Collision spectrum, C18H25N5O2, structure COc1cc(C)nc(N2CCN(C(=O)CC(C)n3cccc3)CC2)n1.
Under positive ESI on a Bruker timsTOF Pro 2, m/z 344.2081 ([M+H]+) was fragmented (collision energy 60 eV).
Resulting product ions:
{"mz": [78.034, 83.061, 93.058, 94.066, 109.077, 123.056, 151.075, 166.098],
 "intensity": [13, 6, 7, 100, 6, 13, 5, 33],
 "annotation": ["C5H4N+", "C4H7N2+", "C6H7N+", "C6H8N+", "C6H9N2+", "C6H7N2O+", "", "C8H12N3O+"]}
